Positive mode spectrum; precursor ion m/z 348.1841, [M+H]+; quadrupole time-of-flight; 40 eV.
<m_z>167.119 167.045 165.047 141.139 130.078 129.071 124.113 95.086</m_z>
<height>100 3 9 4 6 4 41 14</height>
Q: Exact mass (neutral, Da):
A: 347.1764
Q: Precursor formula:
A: C19H27ClN3O+
Q: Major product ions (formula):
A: 167.119 C9H15N2O+; 165.047 C10H10Cl+; 130.078 C10H10+; 124.113 C8H14N+; 95.086 C7H11+
Q: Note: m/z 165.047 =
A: C10H10Cl+
Q: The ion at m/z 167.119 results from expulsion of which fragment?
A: C10H12ClN
Q: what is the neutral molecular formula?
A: C19H26ClN3O
Q: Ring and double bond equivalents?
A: 8
Q: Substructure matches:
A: secondary amine; urea; benzene ring; pyrrolidine; aryl chloride
Q: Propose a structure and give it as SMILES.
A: O=C(NC1CC(c2ccccc2Cl)C1)NC1CCC2CNCC2C1
